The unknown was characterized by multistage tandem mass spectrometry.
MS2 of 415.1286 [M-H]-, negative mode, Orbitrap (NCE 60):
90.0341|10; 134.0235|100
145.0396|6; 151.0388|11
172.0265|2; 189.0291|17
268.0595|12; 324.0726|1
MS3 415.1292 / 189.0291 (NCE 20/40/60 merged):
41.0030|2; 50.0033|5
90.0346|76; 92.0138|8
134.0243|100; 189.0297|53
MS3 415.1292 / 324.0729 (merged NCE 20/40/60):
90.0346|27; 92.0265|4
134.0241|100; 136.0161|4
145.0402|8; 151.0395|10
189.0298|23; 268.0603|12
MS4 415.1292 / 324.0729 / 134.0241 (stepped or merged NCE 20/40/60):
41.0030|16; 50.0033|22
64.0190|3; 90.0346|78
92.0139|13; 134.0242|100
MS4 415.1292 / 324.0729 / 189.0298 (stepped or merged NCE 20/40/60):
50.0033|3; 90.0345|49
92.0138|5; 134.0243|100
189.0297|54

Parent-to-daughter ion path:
C24H19N2O5-, minus C15H14O2 gives C9H5N2O3-
C24H19N2O5-, minus C7H7 gives C17H12N2O5-, minus C8H7O2 gives C9H5N2O3-
- Assigned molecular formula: C24H20N2O5
- Compound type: Pyrazoles
- Propose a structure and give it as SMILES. COC(=O)c1ccc(Oc2cn[nH]c2-c2ccc(OCc3ccccc3)cc2O)cc1
